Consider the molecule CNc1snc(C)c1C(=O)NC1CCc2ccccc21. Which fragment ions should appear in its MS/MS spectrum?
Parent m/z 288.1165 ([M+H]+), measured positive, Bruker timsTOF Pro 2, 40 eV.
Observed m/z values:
High: 117.0707 [C9H9+]	155.0281 [C6H7N2OS+]
Mid: 115.0549 [C9H7+]	91.0547 [C7H7+]	114.0015
Low: 128.0171 [C5H6NOS+]	157.0241
